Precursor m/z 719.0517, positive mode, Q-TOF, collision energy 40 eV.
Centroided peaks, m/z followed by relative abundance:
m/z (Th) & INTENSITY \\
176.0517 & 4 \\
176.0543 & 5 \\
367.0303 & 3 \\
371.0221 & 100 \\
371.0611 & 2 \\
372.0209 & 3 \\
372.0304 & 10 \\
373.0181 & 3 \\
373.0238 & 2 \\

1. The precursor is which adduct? [2M+Na]+
2. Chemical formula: C12H11F3N4OS2
